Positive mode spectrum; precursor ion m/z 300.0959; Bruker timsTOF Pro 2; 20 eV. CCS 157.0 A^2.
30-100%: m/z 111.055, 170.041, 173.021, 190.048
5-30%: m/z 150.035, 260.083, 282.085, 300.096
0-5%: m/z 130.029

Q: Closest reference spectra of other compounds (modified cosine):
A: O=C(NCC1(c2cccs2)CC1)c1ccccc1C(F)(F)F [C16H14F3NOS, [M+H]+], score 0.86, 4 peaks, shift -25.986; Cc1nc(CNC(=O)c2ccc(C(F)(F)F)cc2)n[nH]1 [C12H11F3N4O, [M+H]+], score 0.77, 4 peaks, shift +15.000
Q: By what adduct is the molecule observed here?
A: [M+H]+
Q: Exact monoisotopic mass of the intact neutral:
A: 299.0882
Q: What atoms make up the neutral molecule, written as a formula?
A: C13H12F3N3O2
Q: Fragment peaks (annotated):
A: 173.021 C8H4F3O+, 170.041 C8H6F2NO+, 111.055 C5H7N2O+
Q: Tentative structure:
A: Cc1noc(CCNC(=O)c2ccccc2C(F)(F)F)n1
Q: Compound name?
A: N-[2-(3-methyl-1,2,4-oxadiazol-5-yl)ethyl]-2-(trifluoromethyl)benzamide
